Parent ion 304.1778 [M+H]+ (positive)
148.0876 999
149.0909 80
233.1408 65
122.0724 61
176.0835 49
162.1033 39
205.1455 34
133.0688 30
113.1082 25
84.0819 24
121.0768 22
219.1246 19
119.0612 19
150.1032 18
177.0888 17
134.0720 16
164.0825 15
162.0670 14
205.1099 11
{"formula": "C15H21N5O2", "fragments": "233.1408 C12H17N4O+, 176.0835 C9H10N3O+, 162.1033 C9H12N3+, 148.0876 C8H10N3+, 122.0724 C6H8N3+", "smiles": "Cc1c(-c2cc(CN3CCCNC(=O)C3C)on2)cnn1C", "name": "4-{[3-(1,5-dimethyl-1H-pyrazol-4-yl)-1,2-oxazol-5-yl]methyl}-3-methyl-1,4-diazepan-2-one", "instrument": "Bruker timsTOF Pro 2", "collision_energy": "40 eV", "ccs": "180.4"}
